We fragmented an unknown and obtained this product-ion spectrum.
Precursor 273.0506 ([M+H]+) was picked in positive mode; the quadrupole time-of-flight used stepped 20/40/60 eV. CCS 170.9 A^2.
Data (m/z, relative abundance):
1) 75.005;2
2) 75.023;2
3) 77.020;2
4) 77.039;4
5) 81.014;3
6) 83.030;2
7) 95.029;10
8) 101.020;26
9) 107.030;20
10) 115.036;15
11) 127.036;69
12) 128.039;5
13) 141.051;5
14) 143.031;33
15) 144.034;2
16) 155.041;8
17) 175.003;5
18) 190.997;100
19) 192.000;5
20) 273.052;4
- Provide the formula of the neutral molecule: C11H10F2N2O2S
- Identify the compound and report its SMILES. Cc1cc(S(=O)(=O)NC2(C#N)CC2)c(F)cc1F
